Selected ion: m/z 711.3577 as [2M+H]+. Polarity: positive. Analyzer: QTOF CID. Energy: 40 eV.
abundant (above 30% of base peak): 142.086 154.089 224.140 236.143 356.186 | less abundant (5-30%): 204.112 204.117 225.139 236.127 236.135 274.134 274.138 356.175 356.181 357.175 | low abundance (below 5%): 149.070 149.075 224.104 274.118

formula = C17H21N7O2
smiles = COCCN1C(=O)CC(CNc2cnc(C#N)cn2)C1c1cnn(C)c1
